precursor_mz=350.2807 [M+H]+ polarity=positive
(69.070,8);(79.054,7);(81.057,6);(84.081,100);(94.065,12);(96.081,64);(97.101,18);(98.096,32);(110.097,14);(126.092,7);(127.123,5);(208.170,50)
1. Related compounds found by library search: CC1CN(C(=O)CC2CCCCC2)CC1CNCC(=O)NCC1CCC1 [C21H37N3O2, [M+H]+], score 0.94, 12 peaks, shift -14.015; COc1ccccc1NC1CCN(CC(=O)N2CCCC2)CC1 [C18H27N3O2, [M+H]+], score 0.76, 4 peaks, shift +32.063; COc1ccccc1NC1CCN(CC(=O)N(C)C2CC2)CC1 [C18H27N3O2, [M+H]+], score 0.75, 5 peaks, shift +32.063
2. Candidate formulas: C20H35N3O2 (+1.4 ppm), C17H36FN3O3 (-1.9 ppm), C13H32FN9O (+5.8 ppm), C17H39N3O2S (-8.2 ppm), C16H31N9 (+9.1 ppm); 11 CHNOPSFCl formulas within 10 ppm
3. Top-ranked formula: C20H35N3O2
4. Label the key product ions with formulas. 208.170 C13H22NO+; 96.081 C6H10N+; 84.081 C5H10N+
5. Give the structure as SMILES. C(NCC1CN(C(=O)CC2CCCCC2)CC1C)C(=O)NCC1CC1
6. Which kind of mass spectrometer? Bruker timsTOF Pro 2
7. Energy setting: 60 eV
8. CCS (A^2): 197.0
